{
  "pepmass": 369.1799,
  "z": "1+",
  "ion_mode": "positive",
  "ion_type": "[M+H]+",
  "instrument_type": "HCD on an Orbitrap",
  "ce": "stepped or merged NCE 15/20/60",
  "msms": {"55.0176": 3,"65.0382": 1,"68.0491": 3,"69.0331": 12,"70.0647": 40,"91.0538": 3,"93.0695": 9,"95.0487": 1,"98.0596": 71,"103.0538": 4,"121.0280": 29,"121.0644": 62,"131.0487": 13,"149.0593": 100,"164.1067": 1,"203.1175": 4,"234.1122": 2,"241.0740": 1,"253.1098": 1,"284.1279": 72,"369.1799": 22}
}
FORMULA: C21H24N2O4
SMILES: CCOc1ccccc1C(=O)N(CN1CCCC1=O)c1ccccc1OC
